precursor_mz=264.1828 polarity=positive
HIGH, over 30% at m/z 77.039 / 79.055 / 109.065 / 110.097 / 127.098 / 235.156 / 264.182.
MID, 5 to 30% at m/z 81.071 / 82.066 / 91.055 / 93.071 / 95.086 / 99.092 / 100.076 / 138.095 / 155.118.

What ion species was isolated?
[M+H]+
Anyone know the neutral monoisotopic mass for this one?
263.1746
Formulas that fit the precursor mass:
C13H21N5O (+3.5 ppm), C13H29NS2 (+5.2 ppm), C10H25N5OS (-9.3 ppm); 7 CHNOPSFCl formulas within 10 ppm
Which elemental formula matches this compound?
C13H21N5O
Which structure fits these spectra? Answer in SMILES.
CCn1cc(CNC(=O)C2NCC23CCCC3)nn1
Instrument:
Bruker timsTOF Pro 2
CE:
stepped 20/40/60 eV
